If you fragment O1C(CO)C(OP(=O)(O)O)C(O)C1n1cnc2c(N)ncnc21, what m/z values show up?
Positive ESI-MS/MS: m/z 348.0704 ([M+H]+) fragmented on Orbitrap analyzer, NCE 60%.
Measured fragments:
> 69.0331 Th / 4.4 C4H5O+
> 85.0280 Th / 11.1 C4H5O2+
> 97.0280 Th / 3.8 C5H5O2+
> 98.9837 Th / 9.3 H4O4P+
> 136.0614 Th / 100.0 C5H6N5+
> 137.0454 Th / 2.4
